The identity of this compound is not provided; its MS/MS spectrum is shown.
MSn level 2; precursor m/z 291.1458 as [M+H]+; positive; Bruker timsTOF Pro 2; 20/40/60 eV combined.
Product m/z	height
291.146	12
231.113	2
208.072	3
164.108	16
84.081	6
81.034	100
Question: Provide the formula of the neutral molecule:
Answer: C14H18N4O3
Question: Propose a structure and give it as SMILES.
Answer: COC(=O)c1cn(C2CCN(Cc3ccco3)CC2)nn1
